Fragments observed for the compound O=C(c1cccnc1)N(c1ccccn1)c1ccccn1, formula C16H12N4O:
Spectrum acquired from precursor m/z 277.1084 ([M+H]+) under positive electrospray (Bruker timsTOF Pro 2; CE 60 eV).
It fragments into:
```
78.0349, 100 C5H4N+
106.0294, 11 C6H4NO+
170.0722, 12 C10H8N3+
```
